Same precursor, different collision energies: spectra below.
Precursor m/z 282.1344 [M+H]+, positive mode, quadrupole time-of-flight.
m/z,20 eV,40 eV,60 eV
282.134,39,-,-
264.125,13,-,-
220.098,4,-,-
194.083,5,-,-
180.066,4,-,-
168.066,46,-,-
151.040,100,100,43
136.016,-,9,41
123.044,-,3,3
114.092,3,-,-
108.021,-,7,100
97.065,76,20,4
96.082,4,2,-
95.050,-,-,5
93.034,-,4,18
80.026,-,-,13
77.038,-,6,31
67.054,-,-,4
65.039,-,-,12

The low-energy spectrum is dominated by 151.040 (C8H7O3+), the high-energy spectrum by 108.021 (C6H4O2+).
fragments	264.125 C14H18NO4+; 168.066 C8H10NO3+; 151.040 C8H7O3+; 108.021 C6H4O2+; 97.065 C6H9O+; 93.034 C6H5O+; 80.026 C5H4O+; 77.038 C6H5+
formula	C14H19NO5
smiles	COc1cccc(C(=O)NCC2(O)CCOC2C)c1O
name	2-hydroxy-N-[(3-hydroxy-2-methyloxolan-3-yl)methyl]-3-methoxybenzamide
